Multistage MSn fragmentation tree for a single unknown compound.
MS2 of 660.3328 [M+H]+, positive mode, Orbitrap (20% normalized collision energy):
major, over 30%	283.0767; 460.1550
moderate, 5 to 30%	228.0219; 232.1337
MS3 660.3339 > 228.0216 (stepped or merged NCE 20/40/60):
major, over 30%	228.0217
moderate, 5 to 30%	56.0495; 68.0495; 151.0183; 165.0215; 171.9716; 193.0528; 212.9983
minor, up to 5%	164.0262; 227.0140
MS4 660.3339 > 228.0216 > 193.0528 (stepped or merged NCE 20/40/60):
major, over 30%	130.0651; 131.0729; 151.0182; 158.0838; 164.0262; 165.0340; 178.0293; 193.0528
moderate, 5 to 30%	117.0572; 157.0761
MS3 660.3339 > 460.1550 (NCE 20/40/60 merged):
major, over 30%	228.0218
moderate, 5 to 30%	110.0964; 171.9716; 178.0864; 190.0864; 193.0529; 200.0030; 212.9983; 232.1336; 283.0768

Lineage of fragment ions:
C36H52Cl2N3O4+ -(C12H24O2)-> C24H28Cl2N3O2+
1. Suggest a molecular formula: C36H51Cl2N3O4
2. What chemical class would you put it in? Diazinanes / Piperazines
3. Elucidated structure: CCCCCCCCCCCC(=O)OCN1C(=O)CCc2ccc(OCCCCN3CCN(c4cccc(Cl)c4Cl)CC3)cc21
4. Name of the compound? Aripiprazole lauroxil
